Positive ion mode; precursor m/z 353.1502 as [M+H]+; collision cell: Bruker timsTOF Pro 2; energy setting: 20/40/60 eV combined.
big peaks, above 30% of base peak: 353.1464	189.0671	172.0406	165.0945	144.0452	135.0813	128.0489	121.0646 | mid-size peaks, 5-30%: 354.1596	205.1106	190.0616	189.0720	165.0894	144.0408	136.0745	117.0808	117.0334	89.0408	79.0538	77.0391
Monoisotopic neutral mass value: 352.1423
What's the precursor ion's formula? C20H21N2O4+
Main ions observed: 189.0671 C10H9N2O2+, 172.0406 C10H6NO2+, 144.0452 C9H6NO+, 135.0813 C9H11O+, 128.0489 C9H6N+, 121.0646 C8H9O+, 117.0334 C8H5O+, 89.0408 C7H5+
What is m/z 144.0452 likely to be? C9H6NO+
Loss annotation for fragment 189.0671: C10H12O2
Are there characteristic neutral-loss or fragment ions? 77.0391 = phenyl
Which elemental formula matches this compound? C20H20N2O4
What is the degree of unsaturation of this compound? 12
Which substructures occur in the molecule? amide, alcohol, methoxy, benzene ring, pyridine
Can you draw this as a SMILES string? COc1ccc(C(CCO)NC(=O)c2c[nH]c(=O)c3ccccc23)cc1
